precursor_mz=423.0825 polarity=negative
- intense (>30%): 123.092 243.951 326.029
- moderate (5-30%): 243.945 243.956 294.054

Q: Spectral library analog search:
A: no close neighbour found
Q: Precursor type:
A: [M-H]-
Q: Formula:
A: C19H22Cl2N4OS
Q: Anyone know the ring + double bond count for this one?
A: 10
Q: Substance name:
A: 2-{[4-cyclohexyl-5-(2,4-dichlorophenyl)-4H-1,2,4-triazol-3-yl]sulfanyl}-N-cyclopropylacetamide
Q: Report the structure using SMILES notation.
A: O=C(CSc1nnc(-c2ccc(Cl)cc2Cl)n1C1CCCCC1)NC1CC1
Q: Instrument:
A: Bruker timsTOF Pro 2
Q: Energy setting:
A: 40 eV
Q: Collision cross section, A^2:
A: 197.6
